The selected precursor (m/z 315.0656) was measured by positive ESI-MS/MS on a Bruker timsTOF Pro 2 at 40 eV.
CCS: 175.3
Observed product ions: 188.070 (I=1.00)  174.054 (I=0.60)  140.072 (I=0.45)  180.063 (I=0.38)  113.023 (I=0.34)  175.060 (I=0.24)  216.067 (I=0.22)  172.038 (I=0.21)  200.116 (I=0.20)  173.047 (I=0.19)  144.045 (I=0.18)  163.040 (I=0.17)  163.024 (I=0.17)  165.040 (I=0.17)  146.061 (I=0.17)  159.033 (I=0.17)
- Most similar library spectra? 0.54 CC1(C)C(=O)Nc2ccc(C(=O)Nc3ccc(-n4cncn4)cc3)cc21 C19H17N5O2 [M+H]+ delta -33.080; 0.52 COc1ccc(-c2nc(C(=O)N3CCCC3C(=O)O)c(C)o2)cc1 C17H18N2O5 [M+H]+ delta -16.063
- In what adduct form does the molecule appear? [M+H]+
- Which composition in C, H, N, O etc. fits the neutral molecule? C12H14N2O6S
- Functional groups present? carboxylic acid, amide, methoxy, sulfonamide, benzene ring
- Top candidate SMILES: COc1ccc(S(N)(=O)=O)cc1NC(=O)C1CC1C(=O)O
